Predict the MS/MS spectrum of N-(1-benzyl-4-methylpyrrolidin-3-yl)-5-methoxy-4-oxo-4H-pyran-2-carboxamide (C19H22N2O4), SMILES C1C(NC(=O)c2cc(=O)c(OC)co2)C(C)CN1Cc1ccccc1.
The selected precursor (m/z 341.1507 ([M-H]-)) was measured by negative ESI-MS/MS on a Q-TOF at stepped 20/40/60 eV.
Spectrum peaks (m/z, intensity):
# m/z	Int.	Ion
341.151	29	C19H21N2O4-
125.024	100	C6H5O3-
110.001	68	C5H2O3-
82.006	34	C4H2O2-
